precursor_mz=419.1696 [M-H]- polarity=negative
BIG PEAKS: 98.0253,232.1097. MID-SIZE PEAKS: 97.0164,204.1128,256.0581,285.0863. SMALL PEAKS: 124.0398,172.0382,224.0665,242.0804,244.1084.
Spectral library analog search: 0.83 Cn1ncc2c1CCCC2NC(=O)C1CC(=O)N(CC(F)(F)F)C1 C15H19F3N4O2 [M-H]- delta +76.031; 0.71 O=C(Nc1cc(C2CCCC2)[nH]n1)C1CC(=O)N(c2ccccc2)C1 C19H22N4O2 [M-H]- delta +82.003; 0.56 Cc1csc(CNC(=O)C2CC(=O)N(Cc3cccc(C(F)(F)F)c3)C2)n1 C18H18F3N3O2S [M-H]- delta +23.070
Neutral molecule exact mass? 420.1773
Possible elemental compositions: C21H23F3N4O2 (-1.0 ppm), C15H28ClF3N4O4 (+4.2 ppm), C19H28F3N2O3P (-5.0 ppm), C13H33ClN6O3S2 (+5.9 ppm), C12H29ClN6O8 (+7.9 ppm); 153 CHNOPSFCl formulas within 10 ppm
Formula: C21H23F3N4O2
Deduce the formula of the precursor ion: C21H22F3N4O2-
Fragmentation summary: 285.0863 C13H12F3N2O2-, 244.1084 C13H14N3O2-, 232.1097 C12H14N3O2-, 204.1128 C11H14N3O-, 172.0382 C8H5F3N-, 98.0253 C4H4NO2-
Number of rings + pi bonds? 11
Report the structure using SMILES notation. Cn1ncc2c1CCCC2NC(=O)C1CC(=O)N(Cc2cccc(C(F)(F)F)c2)C1
Instrument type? Bruker timsTOF Pro 2
CE: 40 eV
Collision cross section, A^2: 198.9
